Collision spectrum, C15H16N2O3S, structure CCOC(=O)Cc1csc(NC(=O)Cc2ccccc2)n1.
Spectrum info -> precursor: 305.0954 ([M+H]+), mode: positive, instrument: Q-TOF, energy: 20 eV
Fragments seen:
91.0548|3 C7H7+
113.0174|18 C4H5N2S+
141.0124|6 C5H5N2OS+
187.0543|100
231.0595|38 C12H11N2OS+
305.0960|57 C15H17N2O3S+
